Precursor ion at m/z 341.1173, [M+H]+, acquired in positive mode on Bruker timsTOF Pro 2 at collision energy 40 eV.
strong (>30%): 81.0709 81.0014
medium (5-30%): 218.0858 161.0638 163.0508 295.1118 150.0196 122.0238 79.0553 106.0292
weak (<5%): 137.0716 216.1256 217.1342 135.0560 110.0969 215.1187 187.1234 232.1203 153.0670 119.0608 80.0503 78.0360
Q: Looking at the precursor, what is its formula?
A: C15H21N2O5S+
Q: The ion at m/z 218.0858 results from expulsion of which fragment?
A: C6H5NO2
Q: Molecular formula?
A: C15H20N2O5S
Q: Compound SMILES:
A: CN(C(=O)c1ccc(C(=O)O)nc1)C1CCCCC1S(C)(=O)=O
